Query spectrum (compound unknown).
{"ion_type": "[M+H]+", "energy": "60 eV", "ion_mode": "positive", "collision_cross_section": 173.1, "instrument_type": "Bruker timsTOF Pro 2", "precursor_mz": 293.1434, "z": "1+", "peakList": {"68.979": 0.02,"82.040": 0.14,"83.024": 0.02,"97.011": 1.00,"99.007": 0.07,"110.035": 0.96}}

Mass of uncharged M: 292.1358. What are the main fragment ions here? 110.035 C4H4N3O+, 97.011 C5H5S+, 82.040 C3H4N3+. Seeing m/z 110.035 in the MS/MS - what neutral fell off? C10H17NS. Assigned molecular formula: C14H20N4OS. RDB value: 7. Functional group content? urea, thiophene, pyrazole. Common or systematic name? 1-(1-tert-butyl-1H-pyrazol-4-yl)-3-methyl-3-[(thiophen-2-yl)methyl]urea. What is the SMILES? CN(Cc1cccs1)C(=O)Nc1cnn(C(C)(C)C)c1.
